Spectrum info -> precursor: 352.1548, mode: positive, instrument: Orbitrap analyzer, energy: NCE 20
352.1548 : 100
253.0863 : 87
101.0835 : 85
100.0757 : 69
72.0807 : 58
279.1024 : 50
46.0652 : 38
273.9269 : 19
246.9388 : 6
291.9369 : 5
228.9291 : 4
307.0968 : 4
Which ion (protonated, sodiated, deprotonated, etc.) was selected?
[M+H]+
Calculate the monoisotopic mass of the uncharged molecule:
351.1471
Possible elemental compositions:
C21H21NO4 (+1.3 ppm), C13H22F5NO4 (+1.8 ppm), C19H23F2NOS (+1.9 ppm), C9H24F2N5O5P (-2.2 ppm); 25 CHNOPSFCl formulas within 5 ppm
Formula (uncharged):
C21H21NO4
Annotate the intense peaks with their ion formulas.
307.0968 C19H15O4+; 279.1024 C18H15O3+; 253.0863 C16H13O3+; 101.0835 C5H11NO+; 100.0757 C5H10NO+; 72.0807 C4H10N+; 46.0652 C2H8N+
Key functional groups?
amide, benzene ring
Q: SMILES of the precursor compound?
Cc1ccccc1-c1cc(=O)oc2cc(OC(C)C(=O)N(C)C)ccc12
Structure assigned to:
IMT1
